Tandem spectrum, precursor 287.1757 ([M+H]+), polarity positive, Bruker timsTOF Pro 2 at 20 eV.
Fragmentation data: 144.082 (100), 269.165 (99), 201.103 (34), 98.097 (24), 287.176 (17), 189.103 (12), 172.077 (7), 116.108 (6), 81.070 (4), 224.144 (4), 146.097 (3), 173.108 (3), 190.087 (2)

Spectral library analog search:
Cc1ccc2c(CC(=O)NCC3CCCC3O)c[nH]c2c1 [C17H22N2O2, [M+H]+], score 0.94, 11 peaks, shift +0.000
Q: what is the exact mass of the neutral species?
286.1681
Formula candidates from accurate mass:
C9H24ClFN6O (0.0 ppm), C17H22N2O2 (+1.0 ppm), C10H22N8S (-1.4 ppm), C14H26ClF3 (+3.2 ppm), C7H23FN8OS (-5.4 ppm); 16 CHNOPSFCl formulas within 10 ppm
What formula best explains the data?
C17H22N2O2
Formula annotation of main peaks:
269.165 C17H21N2O+, 201.103 C12H13N2O+, 189.103 C11H13N2O+, 144.082 C10H10N+, 98.097 C6H12N+
From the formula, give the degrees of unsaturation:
8
Propose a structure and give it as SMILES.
Cc1cccc2[nH]cc(CC(=O)NCC3CCCC3O)c12
Known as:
N-{[(1S,2R)-2-hydroxycyclopentyl]methyl}-2-(4-methyl-1H-indol-3-yl)acetamide
